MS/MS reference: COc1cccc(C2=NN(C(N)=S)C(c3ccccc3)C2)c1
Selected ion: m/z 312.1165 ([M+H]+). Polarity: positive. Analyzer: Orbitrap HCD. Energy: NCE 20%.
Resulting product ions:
133.0643 33 "C9H9O+", 148.0214 999 "C8H6NS+",
150.0910 26 "C9H12NO+", 163.0320 144 "C8H7N2S+",
191.0273 218 "C9H7N2OS+", 205.0427 150 "C10H9N2OS+",
217.0430 66 "C11H9N2OS+", 236.1070 63 "C16H14NO+",
295.0900 676 "C17H15N2OS+", 312.1165 273 "C17H18N3OS+"
